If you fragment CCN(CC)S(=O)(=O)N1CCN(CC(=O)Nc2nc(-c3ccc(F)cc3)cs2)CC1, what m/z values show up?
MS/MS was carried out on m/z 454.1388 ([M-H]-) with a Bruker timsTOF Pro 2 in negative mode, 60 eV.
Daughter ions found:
71.991,3 C2H2NS-;151.003,4;
151.062,4;191.008,10;
192.016,100;193.024,35;
194.011,2;262.047,9 C12H9FN3OS-;
302.129,4;303.074,3
CCS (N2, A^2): 200.8
